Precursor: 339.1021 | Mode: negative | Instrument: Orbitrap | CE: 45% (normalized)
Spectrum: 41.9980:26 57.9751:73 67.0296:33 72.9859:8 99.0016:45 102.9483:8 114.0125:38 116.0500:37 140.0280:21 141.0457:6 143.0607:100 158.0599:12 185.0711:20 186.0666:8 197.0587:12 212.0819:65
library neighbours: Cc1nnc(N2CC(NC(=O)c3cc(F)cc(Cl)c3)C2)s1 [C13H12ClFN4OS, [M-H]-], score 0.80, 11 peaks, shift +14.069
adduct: [M-H]-
neutral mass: 340.1106
formula: C16H16N6OS
fragments: 212.0819 C12H10N3O-, 143.0607 C9H7N2-, 116.0500 C8H6N-, 114.0125 C3H4N3S-, 99.0016 C3H3N2S-
diagnostic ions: 41.9980 = cyanate
groups: amide; benzene ring; pyrazole
smiles: Cc1nnc(N2CC(NC(=O)c3cccc(-n4cccn4)c3)C2)s1
